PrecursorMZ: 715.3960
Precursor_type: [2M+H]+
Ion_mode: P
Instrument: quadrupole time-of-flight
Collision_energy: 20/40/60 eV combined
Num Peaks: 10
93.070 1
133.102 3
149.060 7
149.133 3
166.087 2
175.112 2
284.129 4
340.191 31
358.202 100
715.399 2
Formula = C21H27NO4
Fragments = 358.202 C21H28NO4+; 340.191 C21H26NO3+; 284.129 C17H18NO3+; 149.060 C9H9O2+
Smiles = C1C2CC3CC1(O)CC(CC(=O)NCc1ccc(C(=O)OC)cc1)(C2)C3
